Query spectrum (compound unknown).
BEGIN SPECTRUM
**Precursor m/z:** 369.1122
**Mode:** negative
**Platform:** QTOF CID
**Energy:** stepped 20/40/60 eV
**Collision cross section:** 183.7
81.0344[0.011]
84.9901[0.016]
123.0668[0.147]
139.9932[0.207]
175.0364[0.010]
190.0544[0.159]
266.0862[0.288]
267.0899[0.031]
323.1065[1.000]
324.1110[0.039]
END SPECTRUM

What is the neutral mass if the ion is [M+HCOO]-? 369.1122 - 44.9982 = 324.1140 Da.
Q: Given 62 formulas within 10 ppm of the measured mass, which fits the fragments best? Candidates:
C8H15ClF2N10 +0.7 ppm, 99%
C15H20N2O4S -1.2 ppm, 97%
C16H13FN6O +1.6 ppm, 99%
C9H21N6O3PS +2.0 ppm, 100%
C14H23F2O2PS +4.8 ppm, 100%
Equally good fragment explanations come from C15H20N2O4S and C9H21N6O3PS. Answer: C15H20N2O4S, with -1.2 ppm error and RDBE 7.
Peak-by-peak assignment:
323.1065 C15H19N2O4S-, loss of formic acid from the adduct (CH2O2)
266.0862 C13H16NO3S-, loss of C3H5NO3
190.0544 C7H12NO3S-, loss of C9H9NO3
139.9932 C6H4O2S-, loss of C10H17N2O4
Likely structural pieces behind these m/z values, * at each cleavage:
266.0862 *c1ccc(S(=O)(=O)N2CCOCC2C2CC2)cc1
190.0544 *S(=O)(=O)N1CCOCC1C1CC1
139.9932 *c1ccc(S(*)(=O)=O)cc1
This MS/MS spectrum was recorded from CNC(=O)c1ccc(S(=O)(=O)N2CCOCC2C2CC2)cc1, which has the formula C15H20N2O4S.
